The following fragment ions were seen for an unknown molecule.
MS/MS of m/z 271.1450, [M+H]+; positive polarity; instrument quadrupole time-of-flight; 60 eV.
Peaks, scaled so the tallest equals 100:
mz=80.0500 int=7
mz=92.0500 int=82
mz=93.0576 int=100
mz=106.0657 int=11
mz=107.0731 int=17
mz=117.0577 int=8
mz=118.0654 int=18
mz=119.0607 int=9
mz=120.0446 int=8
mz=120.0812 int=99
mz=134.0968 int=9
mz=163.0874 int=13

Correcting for [M+H]+, the parent compound comes out at 271.1450 - 1.0073 = 270.1377 Da.
Elemental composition C16H18N2O2 (+3.3 ppm, RDBE 9), picked from 19 formulas within 10 ppm.
Interpretation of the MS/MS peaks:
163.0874 C9H11N2O+, loss of C7H8O
120.0812 C8H10N+, loss of C8H9NO2
118.0654 C8H8N+, loss of C8H11NO2
107.0731 C7H9N+, loss of C9H10NO2
106.0657 C7H8N+, loss of C9H11NO2
93.0576 C6H7N+, loss of C10H12NO2
92.0500 C6H6N+, loss of C10H13NO2
Give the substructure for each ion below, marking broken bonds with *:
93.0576 *c1cccnc1C
92.0500 *c1cccnc1C
Candidate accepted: Cc1ncccc1C(=O)NCC(C)Oc1ccccc1, C16H18N2O2.
